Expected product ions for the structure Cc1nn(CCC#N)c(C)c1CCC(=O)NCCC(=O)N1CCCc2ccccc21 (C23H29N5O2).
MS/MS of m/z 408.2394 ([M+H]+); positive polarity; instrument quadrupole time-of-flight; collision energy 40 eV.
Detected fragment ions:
[134.097,4](C9H12N+) [162.103,100](C9H12N3+) [188.108,4](C12H14NO+) [204.114,36](C11H14N3O+) [233.140,8](C12H17N4O+) [275.151,5](C14H19N4O2+)
Ion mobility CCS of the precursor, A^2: 194.0
